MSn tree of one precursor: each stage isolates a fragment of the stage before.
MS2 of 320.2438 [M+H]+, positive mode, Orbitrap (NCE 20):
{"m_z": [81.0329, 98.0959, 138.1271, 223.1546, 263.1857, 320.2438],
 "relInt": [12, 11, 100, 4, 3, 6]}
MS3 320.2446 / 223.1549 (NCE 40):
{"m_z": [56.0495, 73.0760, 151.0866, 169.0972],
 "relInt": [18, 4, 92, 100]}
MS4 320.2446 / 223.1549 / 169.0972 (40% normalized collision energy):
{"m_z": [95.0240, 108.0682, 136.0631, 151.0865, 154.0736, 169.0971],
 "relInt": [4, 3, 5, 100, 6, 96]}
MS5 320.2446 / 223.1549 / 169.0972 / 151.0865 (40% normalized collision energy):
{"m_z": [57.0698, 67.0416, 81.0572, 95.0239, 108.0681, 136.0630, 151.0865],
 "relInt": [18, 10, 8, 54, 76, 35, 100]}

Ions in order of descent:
C17H30N5O+, minus C6H11N gives C11H19N4O+
1. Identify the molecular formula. C17H29N5O
2. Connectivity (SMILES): CC1(C)CC(=NNC(=O)c2cc(C(C)(C)C)[nH]n2)CC(C)(C)N1
